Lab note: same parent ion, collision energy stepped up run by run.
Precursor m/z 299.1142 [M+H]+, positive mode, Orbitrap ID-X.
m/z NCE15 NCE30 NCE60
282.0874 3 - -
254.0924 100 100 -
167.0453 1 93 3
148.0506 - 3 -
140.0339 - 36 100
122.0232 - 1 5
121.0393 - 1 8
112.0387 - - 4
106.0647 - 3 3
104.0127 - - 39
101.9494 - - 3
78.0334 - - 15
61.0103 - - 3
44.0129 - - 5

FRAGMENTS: 254.0924 C14H12N3O2+, 104.0127 C6H2NO+, 78.0334 C5H4N+
FORMULA: C15H14N4O3
SMILES: NC(=O)c1cccc(C(=O)NC(C(N)=O)c2ccccc2)n1
NAME: N2-[carbamoyl(phenyl)methyl]pyridine-2,6-dicarboxamide
